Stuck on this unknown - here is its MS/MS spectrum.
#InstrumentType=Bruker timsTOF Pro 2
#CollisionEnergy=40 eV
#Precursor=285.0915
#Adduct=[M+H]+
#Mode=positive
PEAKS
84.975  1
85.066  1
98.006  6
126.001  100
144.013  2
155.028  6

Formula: C12H16N2O4S
Smiles: Cc1nc(C(=O)N(CC(=O)O)C2CCOCC2)cs1
